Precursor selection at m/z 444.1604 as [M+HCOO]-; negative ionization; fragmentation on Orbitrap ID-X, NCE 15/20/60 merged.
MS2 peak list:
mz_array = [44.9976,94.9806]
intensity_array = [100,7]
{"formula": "C21H25N3O3S", "smiles": "COc1ccc(CC(=O)NCCn2nc(C)c(-c3ccsc3)c2C)cc1OC"}
